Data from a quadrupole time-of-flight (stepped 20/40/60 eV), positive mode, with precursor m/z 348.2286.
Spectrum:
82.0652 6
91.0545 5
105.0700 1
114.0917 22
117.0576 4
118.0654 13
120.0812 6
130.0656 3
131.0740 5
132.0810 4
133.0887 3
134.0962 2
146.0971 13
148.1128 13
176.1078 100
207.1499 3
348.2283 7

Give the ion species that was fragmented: [M+H]+
Theoretical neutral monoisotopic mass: 347.2209
For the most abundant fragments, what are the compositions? 176.1078 C11H14NO+, 146.0971 C10H12N+, 114.0917 C6H12NO+
Identify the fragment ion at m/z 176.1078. C11H14NO+
Which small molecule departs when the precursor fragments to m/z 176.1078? C8H16N2O2
Candidate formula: C19H29N3O3
Unsaturation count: 7
Groups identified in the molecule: amide; methoxy; secondary amine; aniline nitrogen; benzene ring; morpholine; pyrrolidine
Molecular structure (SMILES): COCC1(C(=O)N(C)Cc2ccccc2N2CCOCC2)CCCN1
